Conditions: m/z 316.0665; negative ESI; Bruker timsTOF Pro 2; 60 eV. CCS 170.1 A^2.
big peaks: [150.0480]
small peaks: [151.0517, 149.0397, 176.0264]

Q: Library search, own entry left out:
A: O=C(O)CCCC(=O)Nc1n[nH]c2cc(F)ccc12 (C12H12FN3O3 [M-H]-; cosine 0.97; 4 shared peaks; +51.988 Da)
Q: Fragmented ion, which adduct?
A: [M-H]-
Q: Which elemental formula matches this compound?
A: C16H13ClFN3O
Q: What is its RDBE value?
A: 11
Q: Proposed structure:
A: O=C(CCc1ccccc1Cl)Nc1nc2ccc(F)cc2[nH]1
